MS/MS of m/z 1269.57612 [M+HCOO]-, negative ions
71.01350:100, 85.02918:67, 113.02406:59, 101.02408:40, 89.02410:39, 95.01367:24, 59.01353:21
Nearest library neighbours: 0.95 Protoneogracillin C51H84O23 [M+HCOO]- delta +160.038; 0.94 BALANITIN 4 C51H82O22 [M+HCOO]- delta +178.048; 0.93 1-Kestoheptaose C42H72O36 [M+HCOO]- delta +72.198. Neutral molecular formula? C57H92O28. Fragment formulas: 113.02406 C5H5O3-, 85.02918 C4H5O2-, 71.01350 C3H3O2-. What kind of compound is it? Steroidal glycosides. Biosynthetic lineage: Terpenoids / Steroids. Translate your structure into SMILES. C(O)C1OC(OC2CCC3(C)C(=CCC4C3CCC3(C)C4CC4OC5(CCC(C)(COC6OC(CO)C(O)C(O)C6O)O5)C(C)C43)C2)C(OC2OC(CO)C(O)C(OC3OC(CO)C(O)C(O)C3O)C2O)C(O)C1OC1OC(C)C(O)C(O)C1O. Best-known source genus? Avena. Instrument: Orbitrap ID-X. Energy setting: NCE 60%.
